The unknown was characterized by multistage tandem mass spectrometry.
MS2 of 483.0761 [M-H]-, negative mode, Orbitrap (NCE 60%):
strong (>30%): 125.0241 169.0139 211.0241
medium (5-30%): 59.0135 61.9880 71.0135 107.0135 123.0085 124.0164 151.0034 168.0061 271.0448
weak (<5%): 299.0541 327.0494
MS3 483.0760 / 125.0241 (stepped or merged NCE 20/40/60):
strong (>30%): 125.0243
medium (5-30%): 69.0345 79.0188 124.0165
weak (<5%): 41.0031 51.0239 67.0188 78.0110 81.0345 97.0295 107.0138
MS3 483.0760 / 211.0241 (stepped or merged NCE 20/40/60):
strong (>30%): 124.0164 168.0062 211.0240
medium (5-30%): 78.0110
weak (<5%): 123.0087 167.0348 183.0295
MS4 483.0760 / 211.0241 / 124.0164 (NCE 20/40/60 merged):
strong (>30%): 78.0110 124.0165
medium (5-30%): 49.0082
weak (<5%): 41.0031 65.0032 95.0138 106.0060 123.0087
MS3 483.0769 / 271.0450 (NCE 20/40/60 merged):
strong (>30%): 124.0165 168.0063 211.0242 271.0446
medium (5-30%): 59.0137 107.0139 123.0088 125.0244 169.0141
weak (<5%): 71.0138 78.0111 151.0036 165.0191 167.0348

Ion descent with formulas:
C20H19O14-, minus C14H14O11 gives C6H5O3-
C20H19O14-, minus C11H12O8 gives C9H7O6-, minus C3H3O3 gives C6H4O3-
C20H19O14-, minus C9H8O6 gives C11H11O8-
Q: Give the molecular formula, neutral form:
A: C20H20O14
Q: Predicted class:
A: Phenylpropanoids and polyketides > Tannins
Q: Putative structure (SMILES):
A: O=C(OCC1OC(OC(=O)c2cc(O)c(O)c(O)c2)C(O)C(O)C1O)c1cc(O)c(O)c(O)c1
